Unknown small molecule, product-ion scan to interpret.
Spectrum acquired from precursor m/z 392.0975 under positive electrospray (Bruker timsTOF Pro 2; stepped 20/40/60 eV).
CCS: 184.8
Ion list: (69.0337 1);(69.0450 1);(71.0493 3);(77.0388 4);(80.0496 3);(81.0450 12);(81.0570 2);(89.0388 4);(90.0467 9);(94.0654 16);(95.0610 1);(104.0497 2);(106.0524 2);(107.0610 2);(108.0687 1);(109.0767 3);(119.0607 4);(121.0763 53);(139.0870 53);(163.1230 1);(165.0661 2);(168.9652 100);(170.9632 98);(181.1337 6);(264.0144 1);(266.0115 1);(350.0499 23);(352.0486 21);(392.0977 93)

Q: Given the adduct [M+H]+, what is the neutral mass? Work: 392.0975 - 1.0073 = 391.0902 Da.
Elemental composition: C18H22BrN3O2, +1.8 ppm, RDBE 9.
Annotated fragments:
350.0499 C15H17BrN3O2+, loss of propene (C3H6)
168.9652 C7H6Br+, loss of C11H17N3O2
139.0870 C7H11N2O+, loss of C11H12BrNO
121.0763 C7H9N2+, loss of C11H14BrNO2
94.0654 C6H8N+, loss of C12H15BrN2O2
90.0467 C7H6+, loss of C11H17BrN3O2
81.0450 C4H5N2+, loss of C14H18BrNO2
Q: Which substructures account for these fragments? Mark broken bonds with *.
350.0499 *n1cc(C2OCCC2C(=O)NCc2ccc(Br)cc2)cn1
168.9652 *Cc1ccc(Br)cc1
139.0870 *OC(*)c1cnn(C(C)C)c1
121.0763 *C(*)c1cnn(C(C)C)c1
The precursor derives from (2S,3S)-N-[(4-bromophenyl)methyl]-2-[1-(propan-2-yl)-1H-pyrazol-4-yl]oxolane-3-carboxamide (C18H22BrN3O2), SMILES CC(C)n1cc(C2OCCC2C(=O)NCc2ccc(Br)cc2)cn1.
Some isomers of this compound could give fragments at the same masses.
